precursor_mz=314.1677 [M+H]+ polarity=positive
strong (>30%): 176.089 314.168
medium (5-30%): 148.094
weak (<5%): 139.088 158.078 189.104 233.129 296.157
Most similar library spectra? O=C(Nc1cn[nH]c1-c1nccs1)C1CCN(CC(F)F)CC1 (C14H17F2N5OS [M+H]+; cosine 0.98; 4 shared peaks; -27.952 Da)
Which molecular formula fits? C15H21F2N3O2
Can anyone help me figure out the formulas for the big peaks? 176.089 C8H12F2NO+, 148.094 C7H12F2N+
Proposed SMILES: c1(NC(=O)C2CCN(CC(F)F)CC2)ccc(OC)nc1C
Best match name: 1-(2,2-difluoroethyl)-N-(6-methoxy-2-methylpyridin-3-yl)piperidine-4-carboxamide
Instrument: Bruker timsTOF Pro 2
Energy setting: 20 eV
Collision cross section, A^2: 175.0
